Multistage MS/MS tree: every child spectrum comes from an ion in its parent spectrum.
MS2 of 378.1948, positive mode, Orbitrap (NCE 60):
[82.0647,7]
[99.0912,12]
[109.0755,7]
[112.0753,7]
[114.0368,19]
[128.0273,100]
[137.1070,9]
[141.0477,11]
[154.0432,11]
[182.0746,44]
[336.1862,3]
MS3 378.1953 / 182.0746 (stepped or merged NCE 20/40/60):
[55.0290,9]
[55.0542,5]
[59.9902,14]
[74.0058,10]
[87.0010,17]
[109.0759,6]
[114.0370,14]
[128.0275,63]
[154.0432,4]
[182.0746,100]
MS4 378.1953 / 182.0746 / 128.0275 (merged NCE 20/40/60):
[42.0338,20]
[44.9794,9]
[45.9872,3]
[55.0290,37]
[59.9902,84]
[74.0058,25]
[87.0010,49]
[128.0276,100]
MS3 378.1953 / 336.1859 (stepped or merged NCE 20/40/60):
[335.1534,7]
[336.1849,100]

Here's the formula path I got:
C18H28N5O2S+, minus C10H16N2O2 gives C8H12N3S+, minus C4H6 gives C4H6N3S+
C18H28N5O2S+, minus C2H2O gives C16H26N5OS+
Q: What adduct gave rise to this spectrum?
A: [M+H]+
Q: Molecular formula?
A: C18H27N5O2S
Q: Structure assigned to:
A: 1-[4-(4-{[1-(3-methyl-1,2,4-thiadiazol-5-yl)piperidin-4-yl]oxy}but-2-yn-1-yl)piperazin-1-yl]ethan-1-one
Q: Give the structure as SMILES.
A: CC(=O)N1CCN(CC#CCOC2CCN(c3nc(C)ns3)CC2)CC1
